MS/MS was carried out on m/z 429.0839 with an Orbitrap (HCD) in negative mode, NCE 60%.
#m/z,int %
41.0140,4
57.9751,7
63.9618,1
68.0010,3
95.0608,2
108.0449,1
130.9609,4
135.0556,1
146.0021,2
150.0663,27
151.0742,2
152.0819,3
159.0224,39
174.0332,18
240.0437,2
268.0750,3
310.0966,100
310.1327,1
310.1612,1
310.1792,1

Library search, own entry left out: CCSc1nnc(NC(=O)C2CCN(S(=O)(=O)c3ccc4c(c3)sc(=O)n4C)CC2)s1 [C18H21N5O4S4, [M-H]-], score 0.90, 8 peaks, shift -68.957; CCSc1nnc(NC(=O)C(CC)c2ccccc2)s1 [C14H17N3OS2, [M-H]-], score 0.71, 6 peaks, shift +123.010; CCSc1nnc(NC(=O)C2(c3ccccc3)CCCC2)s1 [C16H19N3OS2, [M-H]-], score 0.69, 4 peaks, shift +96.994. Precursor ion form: [M-H]-. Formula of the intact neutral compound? C15H22N6O3S3. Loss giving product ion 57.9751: C14H21N5O3S2. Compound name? 1-[(1-ETHYL-1H-IMIDAZOL-4-YL)SULFONYL]-N-[5-(ETHYLSULFANYL)-1,3,4-THIADIAZOL-2-YL]PIPERIDINE-4-CARBOXAMIDE. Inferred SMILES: CCSc1nnc(NC(=O)C2CCN(S(=O)(=O)c3cn(CC)cn3)CC2)s1.
